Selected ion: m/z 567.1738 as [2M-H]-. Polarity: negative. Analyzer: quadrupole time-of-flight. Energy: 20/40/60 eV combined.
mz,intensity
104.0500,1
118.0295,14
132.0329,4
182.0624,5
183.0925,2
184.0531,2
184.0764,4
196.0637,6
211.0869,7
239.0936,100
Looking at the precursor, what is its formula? C28H23N8O6-. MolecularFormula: C14H12N4O3. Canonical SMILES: Cn1nncc1C=C(CC(=O)O)c1nc2ccccc2o1. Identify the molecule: 3-(1,3-benzoxazol-2-yl)-4-(1-methyl-1H-1,2,3-triazol-5-yl)but-3-enoic acid.
